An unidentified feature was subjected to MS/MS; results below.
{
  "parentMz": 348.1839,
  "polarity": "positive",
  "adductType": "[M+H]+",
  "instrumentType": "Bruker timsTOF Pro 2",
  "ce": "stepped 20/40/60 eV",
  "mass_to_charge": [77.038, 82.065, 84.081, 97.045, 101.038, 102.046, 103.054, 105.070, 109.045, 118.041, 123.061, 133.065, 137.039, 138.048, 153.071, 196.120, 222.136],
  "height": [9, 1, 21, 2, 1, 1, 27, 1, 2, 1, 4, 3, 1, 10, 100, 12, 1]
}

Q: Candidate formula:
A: C17H22FN5O2
Q: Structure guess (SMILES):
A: C(=O)(NC(C)c1c(F)cccc1OC)c1cn(C2CCNCC2)nn1
